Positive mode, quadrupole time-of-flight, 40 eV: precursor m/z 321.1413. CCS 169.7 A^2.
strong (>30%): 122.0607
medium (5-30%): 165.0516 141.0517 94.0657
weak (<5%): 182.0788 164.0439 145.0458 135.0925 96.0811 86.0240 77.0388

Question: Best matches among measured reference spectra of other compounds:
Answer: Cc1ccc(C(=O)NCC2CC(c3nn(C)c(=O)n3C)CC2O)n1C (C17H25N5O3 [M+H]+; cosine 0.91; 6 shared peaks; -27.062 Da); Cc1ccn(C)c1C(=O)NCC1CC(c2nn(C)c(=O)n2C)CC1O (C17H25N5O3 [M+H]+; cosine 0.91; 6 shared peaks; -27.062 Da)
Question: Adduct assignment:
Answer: [M+H]+
Question: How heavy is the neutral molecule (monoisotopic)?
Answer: 320.1336
Question: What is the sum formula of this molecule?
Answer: C17H18F2N2O2
Question: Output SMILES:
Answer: O=C(c1[nH]c(C)cc1C)N1CC(O)CC1c1ccc(F)c(F)c1
